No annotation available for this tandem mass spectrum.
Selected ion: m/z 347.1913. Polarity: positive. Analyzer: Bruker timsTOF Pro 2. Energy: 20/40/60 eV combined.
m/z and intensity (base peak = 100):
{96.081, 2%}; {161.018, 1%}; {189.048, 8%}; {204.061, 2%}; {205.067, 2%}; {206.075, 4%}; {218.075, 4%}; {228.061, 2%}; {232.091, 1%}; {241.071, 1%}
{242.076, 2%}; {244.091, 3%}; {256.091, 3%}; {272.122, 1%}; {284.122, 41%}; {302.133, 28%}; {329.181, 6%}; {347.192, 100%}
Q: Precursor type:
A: [M+H]+
Q: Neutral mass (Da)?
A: 346.1827
Q: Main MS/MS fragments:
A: 329.181 C18H25N4S+, 302.133 C16H20N3OS+, 284.122 C16H18N3S+, 256.091 C14H14N3S+, 244.091 C13H14N3S+, 218.075 C11H12N3S+, 206.075 C10H12N3S+, 189.048 C10H9N2S+
Q: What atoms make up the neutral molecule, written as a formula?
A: C18H26N4OS
Q: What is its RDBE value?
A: 8
Q: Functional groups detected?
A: alcohol; tertiary amine; aniline nitrogen; piperidine; thiophene; pyrimidine
Q: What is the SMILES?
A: CN(C)CC1(O)CCCN(c2ncnc3sc4c(c23)CCCC4)C1
